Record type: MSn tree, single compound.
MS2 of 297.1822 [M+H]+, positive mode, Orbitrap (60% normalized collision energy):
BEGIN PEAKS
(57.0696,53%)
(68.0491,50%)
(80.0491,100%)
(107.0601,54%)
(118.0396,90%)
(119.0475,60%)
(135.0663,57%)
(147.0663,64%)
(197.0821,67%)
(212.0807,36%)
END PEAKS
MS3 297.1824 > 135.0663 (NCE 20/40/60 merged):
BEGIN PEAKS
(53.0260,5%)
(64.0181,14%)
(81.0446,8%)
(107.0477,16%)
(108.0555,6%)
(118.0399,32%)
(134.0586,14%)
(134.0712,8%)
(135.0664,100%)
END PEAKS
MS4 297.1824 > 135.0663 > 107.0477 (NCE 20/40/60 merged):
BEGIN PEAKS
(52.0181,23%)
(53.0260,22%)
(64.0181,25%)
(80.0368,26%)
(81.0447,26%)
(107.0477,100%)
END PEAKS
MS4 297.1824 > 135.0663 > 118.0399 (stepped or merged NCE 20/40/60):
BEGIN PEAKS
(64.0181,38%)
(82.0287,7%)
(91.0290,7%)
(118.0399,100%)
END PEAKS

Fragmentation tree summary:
C16H21N6+ -(C10H14N2)-> C6H7N4+ -(CH2N)-> C5H5N3+
C16H21N6+ -(C10H14N2)-> C6H7N4+ -(H3N)-> C6H4N3+
- Composition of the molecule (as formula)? C16H20N6
- Identify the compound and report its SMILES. CC(C)Cn1ncc(Nc2ncnc3[nH]ccc23)c1C1CC1
